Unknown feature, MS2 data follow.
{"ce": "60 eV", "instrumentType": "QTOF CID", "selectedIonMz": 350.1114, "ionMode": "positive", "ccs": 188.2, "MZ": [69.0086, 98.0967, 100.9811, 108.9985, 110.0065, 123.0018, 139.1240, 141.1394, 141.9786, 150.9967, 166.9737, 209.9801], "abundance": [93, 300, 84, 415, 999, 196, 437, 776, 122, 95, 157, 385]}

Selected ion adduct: [M+H]+. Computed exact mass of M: 349.1031. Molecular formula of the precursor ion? C15H20N5OS2+. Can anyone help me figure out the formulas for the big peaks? 209.9801 C7H4N3OS2+; 166.9737 C6H3N2S2+; 141.1394 C8H17N2+; 139.1240 C8H15N2+; 98.0967 C6H12N+. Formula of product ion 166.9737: C6H3N2S2+. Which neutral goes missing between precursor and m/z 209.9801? C8H16N2. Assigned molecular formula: C15H19N5OS2. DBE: 9. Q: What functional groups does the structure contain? tertiary amine, urea, piperidine, piperazine, thiophene. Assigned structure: O=C(Nc1nnc(-c2ccsc2)s1)N1CCN2CCCCC2C1.
